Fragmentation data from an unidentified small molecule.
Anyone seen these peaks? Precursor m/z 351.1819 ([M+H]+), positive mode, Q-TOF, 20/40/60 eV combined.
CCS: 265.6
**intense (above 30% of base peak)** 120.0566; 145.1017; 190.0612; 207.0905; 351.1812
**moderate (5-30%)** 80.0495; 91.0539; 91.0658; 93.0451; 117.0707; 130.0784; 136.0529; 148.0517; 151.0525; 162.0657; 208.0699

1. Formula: C20H22N4O2
2. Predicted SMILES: Cc1oc(-c2cnn(C)c2)nc1C(=O)NC1(C)CCCc2ccccc21
